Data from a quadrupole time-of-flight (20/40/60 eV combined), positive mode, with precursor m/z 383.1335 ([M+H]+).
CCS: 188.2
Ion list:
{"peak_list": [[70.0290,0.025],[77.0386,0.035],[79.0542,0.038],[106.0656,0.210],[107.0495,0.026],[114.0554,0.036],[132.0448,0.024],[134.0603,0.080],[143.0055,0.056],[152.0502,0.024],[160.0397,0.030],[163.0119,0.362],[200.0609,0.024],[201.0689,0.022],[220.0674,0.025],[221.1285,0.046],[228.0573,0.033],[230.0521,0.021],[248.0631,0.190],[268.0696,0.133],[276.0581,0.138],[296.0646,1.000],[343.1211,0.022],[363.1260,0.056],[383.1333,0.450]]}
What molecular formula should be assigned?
C17H17F3N4O3
Canonical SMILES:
Cc1ccc(NC(=O)c2[nH]ncc2C(F)(F)F)cc1C(=O)N1CCOCC1
